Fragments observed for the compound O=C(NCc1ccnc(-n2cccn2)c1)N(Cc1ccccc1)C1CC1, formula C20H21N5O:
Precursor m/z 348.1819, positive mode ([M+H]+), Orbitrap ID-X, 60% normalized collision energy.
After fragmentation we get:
91.054:100[C7H7+]  59.049:6
131.060:5[C8H7N2+]  201.077:5[C10H9N4O+]
65.038:3  117.057:2[C8H7N+]
